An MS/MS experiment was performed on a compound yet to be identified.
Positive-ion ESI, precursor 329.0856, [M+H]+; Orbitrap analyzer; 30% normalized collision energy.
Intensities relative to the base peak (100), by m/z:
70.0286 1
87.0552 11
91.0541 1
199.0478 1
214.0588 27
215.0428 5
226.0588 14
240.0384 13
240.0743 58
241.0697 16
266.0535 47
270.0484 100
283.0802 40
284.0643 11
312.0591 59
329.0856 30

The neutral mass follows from [M+H]+ as 329.0856 - 1.0073 = 328.0783 Da.
formula_candidates=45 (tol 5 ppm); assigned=C13H11F3N4O3; error=0.0 ppm; rdbe=9
Product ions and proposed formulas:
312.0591 C13H9F3N3O3+, loss of ammonia (H3N)
283.0802 C12H10F3N4O+, loss of formic acid (or H2O + CO) (CH2O2)
270.0484 C11H7F3N3O2+, loss of C2H5NO
266.0535 C12H7F3N3O+, loss of CH5NO2
240.0743 C11H9F3N3+, loss of C2H3NO3
226.0588 C10H7F3N3+, loss of C3H5NO3
214.0588 C9H7F3N3+, loss of C4H5NO3
Cleavage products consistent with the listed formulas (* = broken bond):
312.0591 *C(=O)CC(Nc1nc(C(F)(F)F)nc2ccccc12)C(=O)O
283.0802 *C(CC(N)=O)Nc1nc(C(F)(F)F)nc2ccccc12
270.0484 *C(Nc1nc(C(F)(F)F)nc2ccccc12)C(=O)O
240.0743 *CC(*)Nc1nc(C(F)(F)F)nc2ccccc12
Which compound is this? 3-carbamoyl-2-{[2-(trifluoromethyl)quinazolin-4-yl]amino}propanoic acid, C13H11F3N4O3, SMILES NC(=O)CC(Nc1nc(C(F)(F)F)nc2ccccc12)C(=O)O.
